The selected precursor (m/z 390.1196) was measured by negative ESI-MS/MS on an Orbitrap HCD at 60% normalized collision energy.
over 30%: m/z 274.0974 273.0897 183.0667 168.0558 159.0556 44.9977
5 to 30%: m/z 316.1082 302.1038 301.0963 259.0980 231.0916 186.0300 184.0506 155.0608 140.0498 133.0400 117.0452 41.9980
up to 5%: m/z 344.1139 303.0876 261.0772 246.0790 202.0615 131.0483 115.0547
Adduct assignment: [M+HCOO]-. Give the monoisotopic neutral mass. 345.1226. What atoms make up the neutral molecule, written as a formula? C19H15N5O2. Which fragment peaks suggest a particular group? 41.9980 = cyanate. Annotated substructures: amide, benzene ring, pyrazole. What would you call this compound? N-(3-{3-[3-(1H-PYRAZOL-5-YL)PHENYL]-1,2,4-OXADIAZOL-5-YL}PHENYL)ACETAMIDE. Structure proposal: CC(=O)Nc1cccc(-c2nc(-c3cccc(-c4ccn[nH]4)c3)no2)c1.
